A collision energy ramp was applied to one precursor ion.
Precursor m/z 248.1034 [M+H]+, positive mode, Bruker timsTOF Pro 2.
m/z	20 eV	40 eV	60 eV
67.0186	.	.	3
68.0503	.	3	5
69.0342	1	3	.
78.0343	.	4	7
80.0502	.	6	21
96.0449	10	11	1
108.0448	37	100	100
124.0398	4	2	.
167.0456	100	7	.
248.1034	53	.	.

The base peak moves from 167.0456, C7H7N2O3+, at the lowest energy to 108.0448, C6H6NO+, at the highest.
{"formula": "C12H13N3O3", "smiles": "Cc1[nH]ccc1C(=O)N1CC2C(=O)NC(=O)C2C1"}
